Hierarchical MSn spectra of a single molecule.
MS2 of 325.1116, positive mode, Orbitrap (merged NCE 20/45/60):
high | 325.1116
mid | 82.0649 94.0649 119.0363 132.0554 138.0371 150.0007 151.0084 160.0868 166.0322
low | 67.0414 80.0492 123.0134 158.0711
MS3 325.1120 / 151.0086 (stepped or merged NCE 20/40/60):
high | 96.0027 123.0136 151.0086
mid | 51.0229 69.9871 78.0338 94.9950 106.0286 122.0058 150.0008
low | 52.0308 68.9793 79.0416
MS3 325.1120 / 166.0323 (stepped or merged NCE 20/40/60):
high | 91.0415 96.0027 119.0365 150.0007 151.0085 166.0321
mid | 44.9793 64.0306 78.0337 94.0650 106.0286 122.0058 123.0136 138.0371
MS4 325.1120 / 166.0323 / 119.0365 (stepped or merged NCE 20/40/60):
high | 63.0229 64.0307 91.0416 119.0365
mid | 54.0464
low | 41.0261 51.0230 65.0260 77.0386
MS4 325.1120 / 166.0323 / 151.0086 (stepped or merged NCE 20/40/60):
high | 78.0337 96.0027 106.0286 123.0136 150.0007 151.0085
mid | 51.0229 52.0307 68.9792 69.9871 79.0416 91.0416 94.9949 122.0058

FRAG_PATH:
C17H17N4OS+, minus C10H12N3 gives C7H5NOS+
C17H17N4OS+, minus C9H9N3 gives C8H8NOS+, minus CH3S gives C7H5NO+
C17H17N4OS+, minus C9H9N3 gives C8H8NOS+, minus CH3 gives C7H5NOS+
1. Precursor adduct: [M+H]+
2. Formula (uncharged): C17H16N4OS
3. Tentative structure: CSc1ccccc1NC(=O)c1ccc2nc(C3CC3)cn2n1
4. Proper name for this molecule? 2-cyclopropyl-N-[2-(methylsulfanyl)phenyl]imidazo[1,2-b]pyridazine-6-carboxamide
